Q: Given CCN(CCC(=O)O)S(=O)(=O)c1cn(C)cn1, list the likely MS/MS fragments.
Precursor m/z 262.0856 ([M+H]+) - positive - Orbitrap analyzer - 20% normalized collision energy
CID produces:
82.0650(16.1%); 163.0170(9.8%); 190.0641(83.4%); 202.0641(100.0%); 244.0748(17.5%); 262.0853(5.6%)
